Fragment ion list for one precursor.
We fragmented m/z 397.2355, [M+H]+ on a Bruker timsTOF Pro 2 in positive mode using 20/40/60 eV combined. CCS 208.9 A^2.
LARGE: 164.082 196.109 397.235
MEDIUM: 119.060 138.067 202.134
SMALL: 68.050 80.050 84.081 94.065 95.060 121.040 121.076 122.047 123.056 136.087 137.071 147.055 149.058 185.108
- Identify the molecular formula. C21H28N6O2
- Translate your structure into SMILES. COCCn1nc(C)c(NC(=O)N2CCC(c3c[nH]c4ncccc34)CC2)c1C
- Name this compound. N-[1-(2-methoxyethyl)-3,5-dimethyl-1H-pyrazol-4-yl]-4-{1H-pyrrolo[2,3-b]pyridin-3-yl}piperidine-1-carboxamide
